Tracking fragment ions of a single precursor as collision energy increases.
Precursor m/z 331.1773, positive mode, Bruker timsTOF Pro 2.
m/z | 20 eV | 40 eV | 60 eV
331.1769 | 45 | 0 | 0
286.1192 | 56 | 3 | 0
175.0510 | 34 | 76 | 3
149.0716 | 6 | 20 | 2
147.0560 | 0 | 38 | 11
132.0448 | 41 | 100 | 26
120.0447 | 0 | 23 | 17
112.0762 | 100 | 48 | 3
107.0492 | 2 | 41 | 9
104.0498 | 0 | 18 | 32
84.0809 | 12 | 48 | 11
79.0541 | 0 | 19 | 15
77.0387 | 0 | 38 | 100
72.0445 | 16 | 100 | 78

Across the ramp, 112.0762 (C6H10NO+) is the base peak at the low end and 77.0387 (C6H5+) at the high end.
adduct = [M+H]+
formula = C17H22N4O3
smiles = O(Cc1noc(C2CCN(C(=O)N(C)C)CC2)n1)c1ccccc1
